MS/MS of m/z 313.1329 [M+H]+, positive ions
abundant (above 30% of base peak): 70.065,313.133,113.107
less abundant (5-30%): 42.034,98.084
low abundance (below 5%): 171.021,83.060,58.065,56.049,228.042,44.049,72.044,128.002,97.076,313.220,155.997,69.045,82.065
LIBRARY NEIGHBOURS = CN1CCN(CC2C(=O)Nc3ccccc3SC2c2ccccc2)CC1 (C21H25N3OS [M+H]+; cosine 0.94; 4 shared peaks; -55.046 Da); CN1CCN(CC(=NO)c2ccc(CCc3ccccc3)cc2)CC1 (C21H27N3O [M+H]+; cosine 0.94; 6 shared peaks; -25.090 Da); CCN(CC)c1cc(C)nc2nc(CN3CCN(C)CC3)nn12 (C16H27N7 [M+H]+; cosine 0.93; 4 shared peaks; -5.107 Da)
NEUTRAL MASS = 312.1256
FORMULA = C13H20N4O3S
SMILES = CN1CCN(CC(=O)Nc2ccc(S(N)(=O)=O)cc2)CC1
INSTRUMENT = Orbitrap ID-X, MSn scans merged into one pseudo-MS2
COLLISION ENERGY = stepped or merged NCE 20/40/45/60
